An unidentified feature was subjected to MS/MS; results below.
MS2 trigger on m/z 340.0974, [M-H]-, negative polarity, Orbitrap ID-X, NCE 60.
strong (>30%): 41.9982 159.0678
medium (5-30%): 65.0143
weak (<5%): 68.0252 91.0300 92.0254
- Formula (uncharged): C17H16ClN5O
- Which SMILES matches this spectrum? O=C(NCCNc1cc(-n2cccc2)ncn1)c1ccccc1Cl
